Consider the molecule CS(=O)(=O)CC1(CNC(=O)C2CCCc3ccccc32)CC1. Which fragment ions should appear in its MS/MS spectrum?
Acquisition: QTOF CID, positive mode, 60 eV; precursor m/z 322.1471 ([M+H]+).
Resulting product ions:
>30%: m/z 91.055 131.086
5-30%: m/z 115.055 116.063 129.071
<5%: m/z 103.055 128.063
